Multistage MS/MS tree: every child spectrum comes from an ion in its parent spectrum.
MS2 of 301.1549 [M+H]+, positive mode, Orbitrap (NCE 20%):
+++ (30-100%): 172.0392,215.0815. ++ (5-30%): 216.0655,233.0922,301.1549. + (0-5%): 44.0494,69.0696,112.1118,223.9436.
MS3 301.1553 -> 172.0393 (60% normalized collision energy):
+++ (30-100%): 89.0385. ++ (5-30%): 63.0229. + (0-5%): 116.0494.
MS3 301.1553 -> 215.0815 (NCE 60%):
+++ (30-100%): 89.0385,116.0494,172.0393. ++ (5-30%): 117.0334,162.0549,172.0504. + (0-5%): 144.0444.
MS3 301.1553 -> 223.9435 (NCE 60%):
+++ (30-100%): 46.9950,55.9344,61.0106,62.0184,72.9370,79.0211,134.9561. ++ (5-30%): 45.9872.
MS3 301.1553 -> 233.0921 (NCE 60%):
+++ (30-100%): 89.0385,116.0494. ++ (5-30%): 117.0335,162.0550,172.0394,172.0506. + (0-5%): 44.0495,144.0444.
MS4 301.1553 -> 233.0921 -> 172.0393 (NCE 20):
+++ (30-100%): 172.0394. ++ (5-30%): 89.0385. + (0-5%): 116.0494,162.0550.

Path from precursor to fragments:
C17H21N2O3+ -(C7H15NO)-> C10H6NO2+
C17H21N2O3+ -(C5H10O)-> C12H11N2O2+
C17H21N2O3+ -(C5H8)-> C12H13N2O3+ -(C2H7NO)-> C10H6NO2+
Q: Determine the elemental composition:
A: C17H20N2O3
Q: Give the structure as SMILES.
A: CCC1(C)COCCN1C(=O)c1ccc(-c2cnco2)cc1
